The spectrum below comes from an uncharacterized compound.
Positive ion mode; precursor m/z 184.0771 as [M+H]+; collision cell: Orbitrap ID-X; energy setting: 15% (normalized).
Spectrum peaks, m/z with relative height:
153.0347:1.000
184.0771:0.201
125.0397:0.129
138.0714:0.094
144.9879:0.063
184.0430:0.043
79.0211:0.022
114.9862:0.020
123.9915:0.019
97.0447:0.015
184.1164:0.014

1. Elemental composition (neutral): C9H10FNO2
2. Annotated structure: CNC(C(=O)O)c1ccc(F)cc1
